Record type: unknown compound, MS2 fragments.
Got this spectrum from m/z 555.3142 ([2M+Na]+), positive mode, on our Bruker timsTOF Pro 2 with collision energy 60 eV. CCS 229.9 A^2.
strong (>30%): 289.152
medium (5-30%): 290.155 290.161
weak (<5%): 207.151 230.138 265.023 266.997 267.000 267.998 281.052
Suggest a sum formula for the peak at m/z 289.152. C14H22N2NaO3+
Formula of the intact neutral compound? C14H22N2O3
Total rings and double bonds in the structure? 5
Identify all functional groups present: ester; amide; methoxy; tertiary amine; pyrrolidine
Structural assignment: COC(=O)C1C2CCCC2CN1CC(=O)NC1CC1
